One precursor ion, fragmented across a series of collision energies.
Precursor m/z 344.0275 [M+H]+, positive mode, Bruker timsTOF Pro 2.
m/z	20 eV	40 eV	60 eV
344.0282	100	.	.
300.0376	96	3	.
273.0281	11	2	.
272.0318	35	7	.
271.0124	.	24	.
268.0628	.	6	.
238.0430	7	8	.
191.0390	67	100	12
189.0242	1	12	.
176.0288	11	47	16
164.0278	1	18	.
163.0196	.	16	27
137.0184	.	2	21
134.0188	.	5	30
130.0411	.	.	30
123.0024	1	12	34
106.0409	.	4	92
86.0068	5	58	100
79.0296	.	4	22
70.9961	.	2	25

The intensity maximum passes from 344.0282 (C14H10N5O2S2+) at low energy to 86.0068 (C3H4NS+) at high energy.
fragments: 300.0376 C13H10N5S2+, 176.0288 C8H6N3S+, 164.0278 C7H6N3S+, 137.0184 C6H5N2S+, 123.0024 C5H3N2S+, 86.0068 C3H4NS+, 79.0296 C4H3N2+
formula: C14H9N5O2S2
smiles: O=c1oc(-c2cccs2)nn1Cc1csc(-c2ncccn2)n1
